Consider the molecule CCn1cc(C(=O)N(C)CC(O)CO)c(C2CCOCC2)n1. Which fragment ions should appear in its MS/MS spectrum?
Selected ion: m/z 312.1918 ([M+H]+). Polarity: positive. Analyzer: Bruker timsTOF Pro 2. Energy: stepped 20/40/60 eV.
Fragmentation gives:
80.049, 7 / 106.065, 10 / 107.061, 5 / 109.040, 6 / 109.076, 4 / 132.069, 6 / 133.076, 21 / 135.056, 5 / 135.093, 9 / 137.072, 5 / 146.084, 4 / 147.092, 3 / 151.123, 8 / 161.108, 38 / 163.087, 18 / 177.102, 5 / 179.118, 18 / 189.102, 10 / 207.113, 100 / 312.192, 16
Ion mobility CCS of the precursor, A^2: 173.0
